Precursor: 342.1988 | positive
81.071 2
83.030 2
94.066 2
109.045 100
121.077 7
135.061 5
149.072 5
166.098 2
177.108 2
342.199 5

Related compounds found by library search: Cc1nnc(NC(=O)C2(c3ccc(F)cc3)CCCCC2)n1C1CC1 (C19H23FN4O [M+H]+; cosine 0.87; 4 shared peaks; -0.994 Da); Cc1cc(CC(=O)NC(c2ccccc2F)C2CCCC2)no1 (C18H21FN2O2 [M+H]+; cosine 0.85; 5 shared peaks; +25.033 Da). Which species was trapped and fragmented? [M+H]+. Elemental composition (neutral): C20H24FN3O. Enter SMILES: Cn1cc(C2CC2C(=O)NC(c2ccc(F)cc2)C2CCCC2)cn1. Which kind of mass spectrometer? Bruker timsTOF Pro 2. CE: 40 eV. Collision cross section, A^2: 188.8.
